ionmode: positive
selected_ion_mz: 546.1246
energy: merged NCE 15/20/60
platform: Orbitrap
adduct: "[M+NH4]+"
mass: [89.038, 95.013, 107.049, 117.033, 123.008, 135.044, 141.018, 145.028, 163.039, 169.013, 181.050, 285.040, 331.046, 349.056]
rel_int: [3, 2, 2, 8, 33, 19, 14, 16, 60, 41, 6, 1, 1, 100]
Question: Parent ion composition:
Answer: C25H24NO13+
Question: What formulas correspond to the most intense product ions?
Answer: 349.056 C16H13O9+; 169.013 C7H5O5+; 163.039 C9H7O3+; 135.044 C8H7O2+; 123.008 C6H3O3+
Question: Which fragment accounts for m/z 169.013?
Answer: C7H5O5+
Question: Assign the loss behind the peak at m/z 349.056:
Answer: C9H11NO4
Question: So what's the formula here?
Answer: C25H20O13
Question: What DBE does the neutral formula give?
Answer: 16
Question: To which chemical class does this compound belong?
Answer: Organic acids and derivatives > Carboxylic acids and derivatives > Tetracarboxylic acids and derivatives
Question: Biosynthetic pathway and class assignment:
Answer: Shikimates and Phenylpropanoids / Phenylpropanoids (C6-C3) / Cinnamic acids and derivatives
Question: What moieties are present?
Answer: carboxylic acid, ester, phenol, benzene ring
Question: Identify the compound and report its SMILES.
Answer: O=C(C=Cc1ccc(O)c(O)c1)OC1C=C(C(=O)O)OC(C(=O)O)C1OC(=O)C=Cc1ccc(O)c(O)c1
Question: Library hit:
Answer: (2S,3R,4R)-3,4-bis[[(E)-3-(3,4-dihydroxyphenyl)prop-2-enoyl]oxy]-3,4-dihydro-2H-pyran-2,6-dicarboxylic acid
Question: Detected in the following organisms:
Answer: Ipomoea batatas
